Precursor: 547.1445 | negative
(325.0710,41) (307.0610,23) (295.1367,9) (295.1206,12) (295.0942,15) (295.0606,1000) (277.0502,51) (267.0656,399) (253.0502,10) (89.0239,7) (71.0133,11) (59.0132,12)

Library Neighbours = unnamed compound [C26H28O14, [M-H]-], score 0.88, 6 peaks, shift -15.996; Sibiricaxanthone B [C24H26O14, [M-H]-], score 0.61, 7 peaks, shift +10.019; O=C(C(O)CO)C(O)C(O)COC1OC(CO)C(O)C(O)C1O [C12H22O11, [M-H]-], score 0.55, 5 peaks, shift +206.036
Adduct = [M-H]-
Candidate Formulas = C24H34Cl2N2O6S (+0.6 ppm), C26H28O13 (-2.2 ppm), C13H26F5N8O8P (-2.5 ppm), C19H28ClF3N4O9 (+3.8 ppm); 336 CHNOPSFCl formulas within 5 ppm
Formula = C26H28O13
Fragments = 295.0606 C17H11O5-, 277.0502 C17H9O4-, 267.0656 C16H11O4-
Rdbe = 13
Np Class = Shikimates and Phenylpropanoids / Isoflavonoids / Isoflavones
Smiles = O=c1c(-c2ccc(O)cc2)coc2c(C3OC(COC4OCC(O)C(O)C4O)C(O)C(O)C3O)c(O)ccc12
Name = Puerarin 6''-O-xyloside
Main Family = Fabaceae
Instrument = Orbitrap ID-X
Collision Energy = NCE 45
